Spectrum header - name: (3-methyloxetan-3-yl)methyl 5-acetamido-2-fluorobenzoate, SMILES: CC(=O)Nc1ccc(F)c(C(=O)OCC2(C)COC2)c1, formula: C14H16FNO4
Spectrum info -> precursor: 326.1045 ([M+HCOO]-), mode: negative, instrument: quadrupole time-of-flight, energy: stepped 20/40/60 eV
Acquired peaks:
mass_to_charge: 280.0999; y: 100; id: C14H15FNO4- | mass_to_charge: 151.0438; y: 18; id: C8H6FNO- | mass_to_charge: 109.0335; y: 13; id: C6H4FN- | mass_to_charge: 238.0869; y: 8 | mass_to_charge: 250.0888; y: 5; id: C13H13FNO3- | mass_to_charge: 136.0185; y: 5 | mass_to_charge: 136.0240; y: 4 | mass_to_charge: 136.0209; y: 3; id: C7H3FNO- | mass_to_charge: 153.0225; y: 3 | mass_to_charge: 238.0923; y: 2 | mass_to_charge: 116.0139; y: 2; id: C7H2NO-
Collision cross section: 173.8
